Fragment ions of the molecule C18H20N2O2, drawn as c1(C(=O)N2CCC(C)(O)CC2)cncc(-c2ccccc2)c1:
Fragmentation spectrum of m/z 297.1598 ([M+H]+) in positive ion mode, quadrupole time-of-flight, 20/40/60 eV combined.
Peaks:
297.1616 | 100 C18H21N2O2+
184.0769 | 48 C12H10NO+
156.0817 | 13 C11H10N+
129.0705 | 13
128.0629 | 11
154.0663 | 5 C11H8N+
127.0551 | 5
155.0731 | 3 C11H9N+
114.0919 | 3 C6H12NO+
Ion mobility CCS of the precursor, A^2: 179.9
